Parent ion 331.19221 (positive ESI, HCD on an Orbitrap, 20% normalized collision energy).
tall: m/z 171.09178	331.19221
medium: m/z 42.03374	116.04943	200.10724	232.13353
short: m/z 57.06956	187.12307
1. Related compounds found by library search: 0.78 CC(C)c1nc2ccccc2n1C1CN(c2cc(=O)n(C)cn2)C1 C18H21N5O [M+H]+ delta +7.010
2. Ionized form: [M+H]+
3. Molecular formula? C21H22N4
4. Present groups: tertiary amine, nitrile, benzene ring, imidazole
5. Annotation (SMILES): c1c(C#N)cccc1CN1CC(n2c(C(C)C)nc3ccccc32)C1
